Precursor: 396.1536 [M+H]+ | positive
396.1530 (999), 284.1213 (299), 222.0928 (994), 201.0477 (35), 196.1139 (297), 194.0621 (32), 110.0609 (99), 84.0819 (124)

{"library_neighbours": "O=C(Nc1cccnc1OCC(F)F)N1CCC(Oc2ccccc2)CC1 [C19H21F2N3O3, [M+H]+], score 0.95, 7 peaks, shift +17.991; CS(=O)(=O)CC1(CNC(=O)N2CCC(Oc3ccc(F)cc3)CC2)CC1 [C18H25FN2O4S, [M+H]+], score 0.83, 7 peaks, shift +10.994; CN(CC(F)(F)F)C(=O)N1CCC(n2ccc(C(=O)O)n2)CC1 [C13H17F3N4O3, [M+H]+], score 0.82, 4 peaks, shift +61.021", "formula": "C19H20F3N3O3", "smiles": "O=C(Nc1cccnc1OCC(F)F)N1CCC(Oc2ccc(F)cc2)CC1", "instrument": "Bruker timsTOF Pro 2", "collision_energy": "20 eV", "ccs": "193.2"}
